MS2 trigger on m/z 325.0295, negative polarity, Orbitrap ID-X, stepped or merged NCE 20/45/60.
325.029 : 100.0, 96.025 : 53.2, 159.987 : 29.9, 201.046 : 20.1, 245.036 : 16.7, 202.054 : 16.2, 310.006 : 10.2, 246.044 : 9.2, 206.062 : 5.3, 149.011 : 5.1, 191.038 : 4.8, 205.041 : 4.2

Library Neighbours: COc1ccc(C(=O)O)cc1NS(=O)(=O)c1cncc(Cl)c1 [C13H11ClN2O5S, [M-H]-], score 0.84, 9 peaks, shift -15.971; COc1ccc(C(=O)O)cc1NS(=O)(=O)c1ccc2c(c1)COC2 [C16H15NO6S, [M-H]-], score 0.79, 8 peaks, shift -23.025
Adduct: [M-H]-
Formula: C13H11FN2O5S
Fragments: 310.006 C12H7FN2O5S-; 149.011 C7H3NO3-; 96.025 C5H3FN-
Smiles: COc1ccc(C(=O)O)cc1NS(=O)(=O)c1cncc(F)c1
